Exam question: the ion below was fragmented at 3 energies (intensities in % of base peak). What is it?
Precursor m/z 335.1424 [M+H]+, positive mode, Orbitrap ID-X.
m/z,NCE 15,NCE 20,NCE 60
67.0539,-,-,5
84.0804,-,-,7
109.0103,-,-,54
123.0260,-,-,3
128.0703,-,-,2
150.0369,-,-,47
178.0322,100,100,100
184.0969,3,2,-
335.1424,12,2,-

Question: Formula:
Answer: C17H22N2O3S
Question: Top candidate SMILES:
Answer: CCOC(=O)C1CCN(C(=O)c2cc3sc(C)cc3n2C)CC1
